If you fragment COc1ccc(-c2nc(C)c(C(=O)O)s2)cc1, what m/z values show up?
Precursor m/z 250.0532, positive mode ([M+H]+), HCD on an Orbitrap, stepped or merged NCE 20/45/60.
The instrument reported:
mass_to_charge = [69.9871,118.0650,163.0450,191.0399,206.0634,207.0349,235.0297,250.0528]
int = [0.07,0.08,0.19,0.11,0.09,0.35,0.17,1.00]
annotation = ["","","C9H9NS+","C10H9NOS+","C11H12NOS+","C10H9NO2S+","C11H9NO3S+","C12H12NO3S+"]
